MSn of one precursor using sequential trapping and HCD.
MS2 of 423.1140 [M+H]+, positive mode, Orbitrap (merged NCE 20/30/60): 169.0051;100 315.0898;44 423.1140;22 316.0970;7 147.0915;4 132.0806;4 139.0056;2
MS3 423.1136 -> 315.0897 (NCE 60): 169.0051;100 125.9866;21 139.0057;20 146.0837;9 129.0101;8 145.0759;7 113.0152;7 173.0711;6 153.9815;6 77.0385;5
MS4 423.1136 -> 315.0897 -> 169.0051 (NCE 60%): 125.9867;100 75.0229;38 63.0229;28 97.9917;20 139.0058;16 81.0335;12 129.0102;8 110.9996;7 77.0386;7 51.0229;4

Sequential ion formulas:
C20H24ClN2O4S+ -(C3H8O2S)-> C17H16ClN2O2+ -(C9H10N2)-> C8H6ClO2+
Neutral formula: C20H23ClN2O4S
Structure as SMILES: c12cc(NC(=O)c3cc(Cl)ccc3OC)ccc1N(S(=O)(=O)CCC)CCC2
